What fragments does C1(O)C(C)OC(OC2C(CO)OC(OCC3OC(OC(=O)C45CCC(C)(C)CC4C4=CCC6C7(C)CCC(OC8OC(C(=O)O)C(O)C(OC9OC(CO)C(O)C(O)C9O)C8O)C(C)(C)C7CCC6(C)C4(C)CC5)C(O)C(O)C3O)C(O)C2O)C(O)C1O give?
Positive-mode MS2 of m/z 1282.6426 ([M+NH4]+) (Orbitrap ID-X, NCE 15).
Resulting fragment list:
| Mass | I(rel) (%) |
| ---: | ---: |
| 111.044 | 11 |
| 129.055 | 22 |
| 147.065 | 10 |
| 255.086 | 15 |
| 273.097 | 68 |
| 309.118 | 100 |
| 325.113 | 16 |
| 435.149 | 13 |
| 439.357 | 61 |
| 471.171 | 17 |
